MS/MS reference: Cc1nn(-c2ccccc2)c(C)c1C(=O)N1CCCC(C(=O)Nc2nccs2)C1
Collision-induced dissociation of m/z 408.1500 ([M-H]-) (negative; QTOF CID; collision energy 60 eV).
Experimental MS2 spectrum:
- strong, 30-100%: 152.083 [C7H10N3O-] / 171.093 [C11H11N2-] / 240.115 [C14H14N3O-] / 250.098 [C15H12N3O-] / 350.163
- medium, 5-30%: 95.062 [C5H7N2-] / 97.994 [C3H2N2S-] / 99.003 [C3H3N2S-] / 130.066 / 169.078 [C11H9N2-] / 202.099 [C11H12N3O-] / 276.115 [C17H14N3O-] / 278.130 [C17H16N3O-]
- weak, 0-5%: 135.055 [C7H7N2O-] / 210.071 [C9H12N3OS-] / 215.082 [C12H11N2O2-]
